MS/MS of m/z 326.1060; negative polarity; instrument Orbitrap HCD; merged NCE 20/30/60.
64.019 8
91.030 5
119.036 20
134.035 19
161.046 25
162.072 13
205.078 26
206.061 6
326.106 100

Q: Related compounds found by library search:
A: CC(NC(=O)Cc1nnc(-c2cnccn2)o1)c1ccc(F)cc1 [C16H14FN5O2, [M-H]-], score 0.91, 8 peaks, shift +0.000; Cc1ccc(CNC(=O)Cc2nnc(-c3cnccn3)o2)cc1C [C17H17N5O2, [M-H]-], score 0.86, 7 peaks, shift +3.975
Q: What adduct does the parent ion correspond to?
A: [M-H]-
Q: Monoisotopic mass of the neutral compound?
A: 327.1140
Q: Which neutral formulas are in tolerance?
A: C10H19ClF5N3O (-1.2 ppm), C13H23F2NO2S2 (-1.7 ppm), C15H21NO5S (-2.3 ppm), C15H18FNO6 (+4.5 ppm), C12H23Cl2N3O3 (+5.0 ppm); 22 CHNOPSFCl formulas within 5 ppm
Q: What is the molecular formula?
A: C15H21NO5S
Q: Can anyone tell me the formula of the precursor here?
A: C15H20NO5S-
Q: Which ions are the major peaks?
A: 205.078 C8H15NO3S-; 64.019 C4H2N-
Q: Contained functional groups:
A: amide, sulfone, methoxy, benzene ring
Q: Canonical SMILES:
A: COc1ccc(OCC(=O)N(C)C2(C)CCS(=O)(=O)C2)cc1
